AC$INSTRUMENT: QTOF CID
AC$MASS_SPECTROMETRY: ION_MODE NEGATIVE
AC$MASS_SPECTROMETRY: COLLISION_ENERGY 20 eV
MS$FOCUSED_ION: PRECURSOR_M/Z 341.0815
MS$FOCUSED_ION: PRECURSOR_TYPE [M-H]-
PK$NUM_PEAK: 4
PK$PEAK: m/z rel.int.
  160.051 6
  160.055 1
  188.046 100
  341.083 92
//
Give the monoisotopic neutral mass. 342.0884. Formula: C17H15ClN4O2. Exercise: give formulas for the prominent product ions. 188.046 C9H6N3O2-, 160.051 C8H6N3O-. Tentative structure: Clc1ccc2c(c1)N(C(=O)Cc1c(C)[nH]c3ccnn3c1=O)CC2.
